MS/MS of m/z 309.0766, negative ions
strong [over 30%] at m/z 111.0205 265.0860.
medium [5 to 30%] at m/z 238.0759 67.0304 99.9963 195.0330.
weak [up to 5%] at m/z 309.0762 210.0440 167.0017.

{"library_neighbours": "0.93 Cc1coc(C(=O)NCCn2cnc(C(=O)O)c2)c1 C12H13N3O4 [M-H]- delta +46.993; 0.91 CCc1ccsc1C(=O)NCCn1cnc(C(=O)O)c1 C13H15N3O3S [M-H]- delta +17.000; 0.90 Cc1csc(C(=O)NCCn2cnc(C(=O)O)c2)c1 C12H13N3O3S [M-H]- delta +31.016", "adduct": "[M-H]-", "candidate_formulas": "C16H16F2O2S (-0.1 ppm), C12H7FN10 (-0.1 ppm), C13H15ClN4O3 (+2.0 ppm), C13H17F3O3S (-3.8 ppm), C10H19ClN4O3S (-8.9 ppm); 64 CHNOPSFCl formulas within 10 ppm", "formula": "C13H15ClN4O3", "smiles": "CCn1cc(Cl)cc1C(=O)NCCn1cnc(C(=O)O)c1", "name": "1-{2-[(4-chloro-1-ethyl-1H-pyrrol-2-yl)formamido]ethyl}-1H-imidazole-4-carboxylic acid", "instrument": "Bruker timsTOF Pro 2", "collision_energy": "20/40/60 eV combined", "ccs": "172.7"}
